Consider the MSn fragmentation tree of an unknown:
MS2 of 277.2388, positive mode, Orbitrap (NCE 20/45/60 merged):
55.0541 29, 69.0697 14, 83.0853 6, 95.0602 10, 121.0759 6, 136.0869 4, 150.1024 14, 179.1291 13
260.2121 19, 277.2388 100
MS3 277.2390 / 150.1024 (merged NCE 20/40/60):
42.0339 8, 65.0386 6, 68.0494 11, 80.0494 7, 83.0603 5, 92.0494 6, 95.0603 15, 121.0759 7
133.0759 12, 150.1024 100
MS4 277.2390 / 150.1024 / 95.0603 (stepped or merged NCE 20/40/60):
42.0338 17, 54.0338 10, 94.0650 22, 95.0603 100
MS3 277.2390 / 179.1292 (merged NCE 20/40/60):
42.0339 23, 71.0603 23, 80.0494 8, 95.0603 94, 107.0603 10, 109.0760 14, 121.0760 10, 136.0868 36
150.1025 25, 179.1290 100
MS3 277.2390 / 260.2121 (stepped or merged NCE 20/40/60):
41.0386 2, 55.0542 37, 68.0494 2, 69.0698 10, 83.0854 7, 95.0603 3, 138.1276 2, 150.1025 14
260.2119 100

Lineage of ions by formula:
C16H29N4+, minus C8H17N gives C8H12N3+, minus C3H5N gives C5H7N2+
C16H29N4+, minus C7H14 gives C9H15N4+
C16H29N4+, minus H3N gives C16H26N3+
Q: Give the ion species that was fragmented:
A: [M+H]+
Q: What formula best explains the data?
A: C16H28N4
Q: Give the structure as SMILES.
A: Cn1cc(C2CN(CCC(C)(C)C3CC3)CC2N)cn1
